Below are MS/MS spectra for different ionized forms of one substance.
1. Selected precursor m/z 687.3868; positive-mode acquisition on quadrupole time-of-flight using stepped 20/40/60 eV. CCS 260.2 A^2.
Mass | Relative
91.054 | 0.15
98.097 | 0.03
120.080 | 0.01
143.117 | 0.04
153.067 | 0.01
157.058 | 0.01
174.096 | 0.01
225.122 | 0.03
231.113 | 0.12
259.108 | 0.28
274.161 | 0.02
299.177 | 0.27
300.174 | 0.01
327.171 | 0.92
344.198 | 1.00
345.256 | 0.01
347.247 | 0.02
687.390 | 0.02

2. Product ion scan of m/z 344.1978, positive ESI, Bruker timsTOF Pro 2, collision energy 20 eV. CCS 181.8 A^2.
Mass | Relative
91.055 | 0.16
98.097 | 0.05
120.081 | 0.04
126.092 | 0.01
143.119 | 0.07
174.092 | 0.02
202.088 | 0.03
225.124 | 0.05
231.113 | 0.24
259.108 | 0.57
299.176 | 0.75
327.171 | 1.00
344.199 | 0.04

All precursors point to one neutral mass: 343.1898 from 687.3868 as [2M+H]+; 343.1905 from 344.1978 as [M+H]+.
- What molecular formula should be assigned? C19H25N3O3
- Which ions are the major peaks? from the [M+H]+ precursor, 327.171 C19H23N2O3+, 299.176 C18H23N2O2+, 259.108 C14H15N2O3+, 231.113 C13H15N2O2+, 91.055 C7H7+
- Translate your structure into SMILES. NC(=O)CN(C(=O)C1CC(=O)N(Cc2ccccc2)C1)C1CCCC1
- Substance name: 2-[1-(1-benzyl-5-oxopyrrolidin-3-yl)-N-cyclopentylformamido]acetamide
